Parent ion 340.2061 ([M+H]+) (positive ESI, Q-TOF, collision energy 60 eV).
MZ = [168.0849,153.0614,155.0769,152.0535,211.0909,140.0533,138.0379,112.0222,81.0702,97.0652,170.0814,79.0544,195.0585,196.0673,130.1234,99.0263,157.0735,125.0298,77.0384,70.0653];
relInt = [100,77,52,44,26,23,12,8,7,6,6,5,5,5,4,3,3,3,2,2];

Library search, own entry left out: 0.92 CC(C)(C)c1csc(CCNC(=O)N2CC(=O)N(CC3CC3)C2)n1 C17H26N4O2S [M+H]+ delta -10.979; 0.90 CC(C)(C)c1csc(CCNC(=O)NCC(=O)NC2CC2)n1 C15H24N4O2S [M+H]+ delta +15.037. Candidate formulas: C14H30FN3O3S (-1.1 ppm), C17H29N3O2S (+2.3 ppm), C15H31FNO4P (+4.0 ppm), C22H29NS (-9.6 ppm); 28 CHNOPSFCl formulas within 10 ppm. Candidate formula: C17H29N3O2S. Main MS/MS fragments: 168.0849 C9H14NS+; 155.0769 C8H13NS+; 153.0614 C8H11NS+. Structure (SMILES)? CN(CC1CCCCO1)C(=O)NCCc1nc(C(C)(C)C)cs1.
